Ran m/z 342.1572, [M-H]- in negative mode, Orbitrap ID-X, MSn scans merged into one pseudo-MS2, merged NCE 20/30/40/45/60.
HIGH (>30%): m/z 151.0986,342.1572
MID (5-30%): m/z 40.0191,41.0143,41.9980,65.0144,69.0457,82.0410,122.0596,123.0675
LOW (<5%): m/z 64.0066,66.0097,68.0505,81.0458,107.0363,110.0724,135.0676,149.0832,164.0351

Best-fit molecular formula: C17H21N5O3. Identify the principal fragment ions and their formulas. 151.0986 C7H11N4-, 123.0675 C5H7N4-, 122.0596 C5H6N4-. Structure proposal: c12ccc(C(=O)NCCNc3cc(NCC)nc(C)n3)cc1OCO2.
